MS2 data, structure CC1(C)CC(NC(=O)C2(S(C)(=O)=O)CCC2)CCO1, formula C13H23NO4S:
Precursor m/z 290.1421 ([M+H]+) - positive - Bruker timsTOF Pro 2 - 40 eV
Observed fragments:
[71.049, 1000] "C4H7O+"
[95.086, 676] "C7H11+"
[133.032, 355] "C5H9O2S+"
[161.028, 308] "C6H9O3S+"
[69.070, 282] "C5H9+"
[124.076, 84] "C7H10NO+"
[99.046, 83] "C5H7O2+"
[67.054, 66] "C5H7+"
[83.087, 62] "C6H11+"
[178.052, 35] "C6H12NO3S+"
[77.039, 29] "C6H5+"
[82.041, 29] "C5H6O+"
[137.084, 28] "C8H11NO+"
[98.060, 27] "C5H8NO+"
[164.034, 25]
[73.053, 25] "C3H7NO+"
[126.091, 22] "C7H12NO+"
[69.034, 21] "C4H5O+"
[85.066, 21] "C5H9O+"
Ion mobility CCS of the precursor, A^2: 160.3
